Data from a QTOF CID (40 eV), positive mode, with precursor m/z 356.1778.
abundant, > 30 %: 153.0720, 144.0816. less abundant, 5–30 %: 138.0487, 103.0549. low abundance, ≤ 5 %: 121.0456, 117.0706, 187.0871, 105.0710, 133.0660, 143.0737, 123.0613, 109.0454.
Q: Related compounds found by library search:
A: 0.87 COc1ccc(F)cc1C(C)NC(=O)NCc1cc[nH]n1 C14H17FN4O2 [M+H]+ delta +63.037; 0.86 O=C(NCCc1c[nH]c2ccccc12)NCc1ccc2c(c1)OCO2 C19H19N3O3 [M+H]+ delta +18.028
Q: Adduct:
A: [M+H]+
Q: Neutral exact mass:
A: 355.1696
Q: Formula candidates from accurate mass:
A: C20H22FN3O2 (+2.6 ppm), C12H21N9O4 (-3.2 ppm), C20H25N3OS (-3.7 ppm); 46 CHNOPSFCl formulas within 10 ppm
Q: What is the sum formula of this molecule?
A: C20H22FN3O2
Q: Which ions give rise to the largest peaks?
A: 153.0720 C9H10FO+, 121.0456 C8H6F+
Q: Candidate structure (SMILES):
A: COc1ccc(C(C)NC(=O)NCCc2c[nH]c3ccccc23)cc1F
Q: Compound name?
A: 1-[1-(3-fluoro-4-methoxyphenyl)ethyl]-3-[2-(1H-indol-3-yl)ethyl]urea
